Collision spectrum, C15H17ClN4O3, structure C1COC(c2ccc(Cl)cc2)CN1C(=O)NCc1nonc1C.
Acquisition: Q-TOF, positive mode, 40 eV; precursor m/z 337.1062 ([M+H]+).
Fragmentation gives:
103.0554:33[C8H7+] 125.0161:41[C7H6Cl+] 130.0659:74[C9H8N+] 139.0321:43[C8H8Cl+] 144.0814:31[C10H10N+] 145.0893:48[C10H11N+] 153.0345:78 154.0423:42[C8H9ClN+] 178.0429:32[C10H9ClN+] 180.0580:48[C10H11ClN+] 198.0690:100[C10H13ClNO+]
CCS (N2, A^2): 178.9
